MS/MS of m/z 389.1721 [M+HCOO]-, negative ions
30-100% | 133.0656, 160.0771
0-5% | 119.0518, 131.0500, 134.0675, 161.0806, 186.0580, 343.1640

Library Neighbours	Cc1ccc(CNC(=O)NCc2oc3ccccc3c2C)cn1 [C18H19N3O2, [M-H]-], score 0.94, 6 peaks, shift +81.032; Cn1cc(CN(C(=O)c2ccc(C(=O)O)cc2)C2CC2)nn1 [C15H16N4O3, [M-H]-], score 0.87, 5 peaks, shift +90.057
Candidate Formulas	C19H24N2O4 (+0.8 ppm), C13H30Cl2N4O2 (-2.0 ppm), C18H27F2O2P (+6.5 ppm), C16H28N2O4S (-9.0 ppm); 51 CHNOPSFCl formulas within 10 ppm
Formula	C19H24N2O4
Precursor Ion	C20H25N2O6-
Smiles	Cc1c(CNC(=O)NC2CCOC3(CCOC3)C2)oc2ccccc12
Name	1-{2,6-dioxaspiro[4.5]decan-9-yl}-3-[(3-methyl-1-benzofuran-2-yl)methyl]urea
Instrument	Bruker timsTOF Pro 2
Collision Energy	40 eV
Ccs	198.9
